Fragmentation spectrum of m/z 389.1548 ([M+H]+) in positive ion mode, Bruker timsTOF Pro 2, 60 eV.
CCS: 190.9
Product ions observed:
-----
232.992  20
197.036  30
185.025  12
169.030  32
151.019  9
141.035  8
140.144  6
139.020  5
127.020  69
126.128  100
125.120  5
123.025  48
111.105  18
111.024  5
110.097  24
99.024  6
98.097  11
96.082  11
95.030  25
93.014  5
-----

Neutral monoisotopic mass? 388.1468
What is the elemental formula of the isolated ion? C17H26FN2O5S+
Which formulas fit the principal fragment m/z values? 169.030 C8H6FO3+; 126.128 C8H16N+; 123.025 C7H4FO+; 110.097 C7H12N+; 95.030 C6H4F+
Give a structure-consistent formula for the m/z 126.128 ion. C8H16N+
The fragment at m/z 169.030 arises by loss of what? C9H20N2O2S
Formula: C17H25FN2O5S
How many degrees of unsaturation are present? 6
Which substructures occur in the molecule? carboxylic acid; tertiary amine; sulfonamide; benzene ring; piperidine; aryl fluoride
Give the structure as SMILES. CC1(C)CCCN(C)C1CNS(=O)(=O)c1ccc(OCC(=O)O)c(F)c1
Record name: 2-(2-fluoro-4-{[(1,3,3-trimethylpiperidin-2-yl)methyl]sulfamoyl}phenoxy)acetic acid
